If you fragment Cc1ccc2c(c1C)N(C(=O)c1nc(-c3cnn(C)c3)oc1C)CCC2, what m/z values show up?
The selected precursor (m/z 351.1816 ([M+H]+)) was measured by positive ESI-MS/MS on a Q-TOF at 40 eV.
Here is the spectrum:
SMALL PEAKS (below 5%) at m/z 93.0454 160.1125.
MID-SIZE PEAKS (5-30%) at m/z 148.0510 208.0724.
BIG PEAKS (above 30% of base peak) at m/z 120.0563 162.0666 190.0617.
